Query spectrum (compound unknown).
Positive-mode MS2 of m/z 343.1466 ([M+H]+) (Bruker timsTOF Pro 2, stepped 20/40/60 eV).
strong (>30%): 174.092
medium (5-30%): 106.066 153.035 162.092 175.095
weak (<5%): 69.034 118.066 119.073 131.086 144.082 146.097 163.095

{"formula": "C19H19FN2O3", "groups": "amide, lactam, methoxy, benzene ring, aryl fluoride", "smiles": "COc1ccc(C(=O)NCc2ccc(N3CCCC3=O)cc2)c(F)c1"}
